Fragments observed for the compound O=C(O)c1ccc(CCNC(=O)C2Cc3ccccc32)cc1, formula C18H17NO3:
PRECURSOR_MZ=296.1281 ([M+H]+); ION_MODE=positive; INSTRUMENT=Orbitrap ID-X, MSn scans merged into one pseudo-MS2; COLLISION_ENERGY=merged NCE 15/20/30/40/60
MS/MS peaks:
<pre>
268.133 Th, 100 <C17H18NO2+>
160.076 Th, 72 <C10H10NO+>
105.070 Th, 53 <C8H9+>
103.054 Th, 47 <C8H7+>
131.049 Th, 39 <C9H7O+>
115.054 Th, 33 <C9H7+>
149.060 Th, 32 <C9H9O2+>
296.128 Th, 30 <C18H18NO3+>
79.054 Th, 25 <C6H7+>
164.071 Th, 22 <C9H10NO2+>
146.060 Th, 17 <C9H8NO+>
95.049 Th, 12 <C6H7O+>
</pre>
